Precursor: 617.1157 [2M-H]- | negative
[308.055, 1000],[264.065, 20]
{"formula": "C15H10F3NO3", "smiles": "O=C(O)CNC(=O)c1ccc(-c2cc(F)c(F)c(F)c2)cc1", "instrument": "Bruker timsTOF Pro 2", "collision_energy": "20 eV", "ccs": "235.3"}
